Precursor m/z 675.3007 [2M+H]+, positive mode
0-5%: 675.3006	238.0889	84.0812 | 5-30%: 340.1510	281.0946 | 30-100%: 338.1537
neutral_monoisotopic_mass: 337.1460. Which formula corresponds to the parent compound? C16H23N3O3S. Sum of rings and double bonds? 7. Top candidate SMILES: C(=C)CNC(=O)NCc1cccc(S(=O)(=O)N2CCCCC2)c1. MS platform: Bruker timsTOF Pro 2. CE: stepped 20/40/60 eV. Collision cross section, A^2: 248.2.
